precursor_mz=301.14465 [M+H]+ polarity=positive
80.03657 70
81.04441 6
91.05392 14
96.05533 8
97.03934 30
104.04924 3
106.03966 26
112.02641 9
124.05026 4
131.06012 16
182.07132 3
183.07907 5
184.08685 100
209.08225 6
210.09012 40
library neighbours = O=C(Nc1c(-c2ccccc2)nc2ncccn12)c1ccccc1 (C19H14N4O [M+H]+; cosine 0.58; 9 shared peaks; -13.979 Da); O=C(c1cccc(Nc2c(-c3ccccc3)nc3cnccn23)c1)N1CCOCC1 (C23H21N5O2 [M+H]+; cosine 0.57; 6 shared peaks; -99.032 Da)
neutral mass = 300.1375
formula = C19H16N4
fragments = 210.09012 C12H10N4+, 209.08225 C12H9N4+, 91.05392 C7H7+
diagnostic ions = 91.05392 = benzyl/tropylium
smiles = c1ccc(CNc2c(-c3ccccc3)nc3ncccn23)cc1
instrument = Orbitrap ID-X
collision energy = 60% (normalized)
